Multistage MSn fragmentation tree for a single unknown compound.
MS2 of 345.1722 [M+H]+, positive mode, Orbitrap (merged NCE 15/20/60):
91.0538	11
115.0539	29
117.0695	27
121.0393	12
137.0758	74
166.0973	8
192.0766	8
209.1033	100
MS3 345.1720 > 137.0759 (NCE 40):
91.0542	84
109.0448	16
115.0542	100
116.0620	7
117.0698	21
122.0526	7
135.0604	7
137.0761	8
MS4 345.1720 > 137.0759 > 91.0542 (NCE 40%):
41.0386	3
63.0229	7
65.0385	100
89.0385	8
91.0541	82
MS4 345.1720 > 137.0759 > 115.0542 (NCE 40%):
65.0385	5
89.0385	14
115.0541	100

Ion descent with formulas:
C18H22FN4O2+ -(C9H12N4O2)-> C9H10F+ -(C2H3F)-> C7H7+
C18H22FN4O2+ -(C9H12N4O2)-> C9H10F+ -(FH3)-> C9H7+
formula	C18H21FN4O2
smiles	Cc1cc(F)ccc1C(C)NC(=O)Nc1ccc(C(=O)N(C)C)cn1
